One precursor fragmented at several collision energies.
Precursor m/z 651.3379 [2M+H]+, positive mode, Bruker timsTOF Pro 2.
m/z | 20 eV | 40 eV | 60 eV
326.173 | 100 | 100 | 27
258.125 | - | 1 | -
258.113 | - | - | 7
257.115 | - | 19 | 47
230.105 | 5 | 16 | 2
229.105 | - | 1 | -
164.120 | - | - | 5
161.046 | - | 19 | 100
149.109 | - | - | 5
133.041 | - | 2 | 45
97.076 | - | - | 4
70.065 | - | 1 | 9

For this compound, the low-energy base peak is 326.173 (C16H20N7O+) and the high-energy base peak is 161.046 (C7H5N4O+).
Major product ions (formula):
326.173 C16H20N7O+, 230.105 C11H12N5O+, 161.046 C7H5N4O+, 133.041 C7H5N2O+
Proposed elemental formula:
C16H19N7O
What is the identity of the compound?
3,5-dimethyl-4-(1-{3-methyl-3H-[1,2,3]triazolo[4,5-b]pyridine-6-carbonyl}pyrrolidin-2-yl)-1H-pyrazole
Best-matching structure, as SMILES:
Cc1n[nH]c(C)c1C1CCCN1C(=O)c1cnc2c(c1)nnn2C
